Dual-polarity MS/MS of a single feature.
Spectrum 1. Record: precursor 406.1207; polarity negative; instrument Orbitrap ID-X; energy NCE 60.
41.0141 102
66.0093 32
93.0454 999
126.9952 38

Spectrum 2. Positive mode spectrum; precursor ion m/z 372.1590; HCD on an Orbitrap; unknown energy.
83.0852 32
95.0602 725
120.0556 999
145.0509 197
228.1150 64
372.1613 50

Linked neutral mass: 371.1513 from 406.1207 as [M+Cl]-, 371.1517 from 372.1590 as [M+H]+
{"formula": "C19H22ClN5O", "fragments": "from the [M+Cl]- precursor, 126.9952 C6H4ClO-; 93.0454 C5H5N2-; 66.0093 C2N3-; 41.0141 CHN2-", "class": "Phenol ethers", "smiles": "N#CNC(=NCCCCCCOc1ccc(Cl)cc1)Nc1ccncc1"}
